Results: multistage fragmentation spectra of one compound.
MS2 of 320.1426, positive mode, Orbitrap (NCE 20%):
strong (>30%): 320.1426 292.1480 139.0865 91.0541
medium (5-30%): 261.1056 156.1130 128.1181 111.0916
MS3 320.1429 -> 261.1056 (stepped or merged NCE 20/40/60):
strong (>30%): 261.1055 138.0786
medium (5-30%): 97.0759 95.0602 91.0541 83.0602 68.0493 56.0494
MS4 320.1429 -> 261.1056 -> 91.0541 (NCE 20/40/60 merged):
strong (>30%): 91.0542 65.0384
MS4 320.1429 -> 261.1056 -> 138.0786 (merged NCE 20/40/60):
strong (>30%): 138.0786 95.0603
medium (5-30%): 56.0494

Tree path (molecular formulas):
C16H22N3O2S+ -(C2H5NO)-> C14H17N2OS+ -(C7H10N2OS)-> C7H7+
C16H22N3O2S+ -(C2H5NO)-> C14H17N2OS+ -(C7H7S)-> C7H10N2O+
State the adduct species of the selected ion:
[M+H]+
What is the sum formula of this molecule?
C16H21N3O2S
Which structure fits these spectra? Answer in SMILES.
O=C1CN(C2CN(C(=O)CSCc3ccccc3)C2)CCN1
